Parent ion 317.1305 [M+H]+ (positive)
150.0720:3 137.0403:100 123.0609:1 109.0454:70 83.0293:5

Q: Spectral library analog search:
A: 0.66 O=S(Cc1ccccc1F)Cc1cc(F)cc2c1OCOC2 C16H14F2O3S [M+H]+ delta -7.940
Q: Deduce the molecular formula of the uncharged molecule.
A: C17H17FN2O3
Q: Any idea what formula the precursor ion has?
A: C17H18FN2O3+
Q: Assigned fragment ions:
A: 150.0720 C9H9FN+, 137.0403 C8H6FO+, 109.0454 C7H6F+
Q: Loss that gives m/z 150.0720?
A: C8H9NO3
Q: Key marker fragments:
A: 109.0454 = fluorobenzyl
Q: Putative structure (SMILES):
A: COC(=O)CN(C(=O)c1cc(C)cc(F)c1)c1cccc(C)n1
Q: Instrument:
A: Bruker timsTOF Pro 2
Q: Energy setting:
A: 40 eV
Q: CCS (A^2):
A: 171.7
